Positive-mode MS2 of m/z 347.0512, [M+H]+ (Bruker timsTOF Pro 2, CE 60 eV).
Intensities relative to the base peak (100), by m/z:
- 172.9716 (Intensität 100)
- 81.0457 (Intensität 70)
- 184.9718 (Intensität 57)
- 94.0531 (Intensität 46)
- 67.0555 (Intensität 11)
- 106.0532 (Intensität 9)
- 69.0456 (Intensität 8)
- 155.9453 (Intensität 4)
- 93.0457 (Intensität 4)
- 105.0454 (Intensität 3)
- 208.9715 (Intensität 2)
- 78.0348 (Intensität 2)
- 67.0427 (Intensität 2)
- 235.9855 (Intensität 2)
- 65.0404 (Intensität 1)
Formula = C15H15BrN4O
Smiles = O=C(C1CC=CC1)N(Cc1ncc[nH]1)c1cncc(Br)c1
